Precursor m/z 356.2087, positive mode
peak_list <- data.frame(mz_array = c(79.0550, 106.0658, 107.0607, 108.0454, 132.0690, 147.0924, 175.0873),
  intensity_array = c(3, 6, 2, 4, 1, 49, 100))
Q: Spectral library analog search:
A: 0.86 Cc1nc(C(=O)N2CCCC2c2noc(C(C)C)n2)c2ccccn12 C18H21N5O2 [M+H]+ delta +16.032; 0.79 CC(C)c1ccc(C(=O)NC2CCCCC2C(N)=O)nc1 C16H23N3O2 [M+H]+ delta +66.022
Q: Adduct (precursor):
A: [M+H]+
Q: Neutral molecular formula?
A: C19H25N5O2
Q: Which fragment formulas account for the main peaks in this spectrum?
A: 175.0873 C10H11N2O+, 147.0924 C9H11N2+, 108.0454 C6H6NO+, 106.0658 C7H8N+
Q: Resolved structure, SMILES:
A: c1(C2CC2)nc(C)c(C(=O)NC2CC(Cn3cccn3)CC2O)c(C)n1
Q: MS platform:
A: Bruker timsTOF Pro 2
Q: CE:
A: 40 eV
Q: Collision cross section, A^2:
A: 186.4
